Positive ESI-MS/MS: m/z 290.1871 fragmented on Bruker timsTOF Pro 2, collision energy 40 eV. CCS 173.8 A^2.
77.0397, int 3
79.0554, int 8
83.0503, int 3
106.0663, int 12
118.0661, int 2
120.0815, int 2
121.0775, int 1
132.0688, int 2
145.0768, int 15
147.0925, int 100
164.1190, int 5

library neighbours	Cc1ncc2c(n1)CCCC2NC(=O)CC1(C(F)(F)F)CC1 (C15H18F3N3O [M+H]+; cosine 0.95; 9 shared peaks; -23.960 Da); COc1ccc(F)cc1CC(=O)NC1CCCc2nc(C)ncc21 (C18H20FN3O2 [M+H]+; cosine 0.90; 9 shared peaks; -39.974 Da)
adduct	[M+H]+
candidate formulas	C9H23N9S (+0.4 ppm), C13H24FN3O3 (-1.2 ppm), C16H23N3O2 (+2.8 ppm), C14H28NO3P (-3.0 ppm), C11H24ClN7 (+5.7 ppm); 10 CHNOPSFCl formulas within 10 ppm
formula	C16H23N3O2
smiles	c1(C)ncc2c(n1)CCCC2NC(=O)CC1CCOCC1
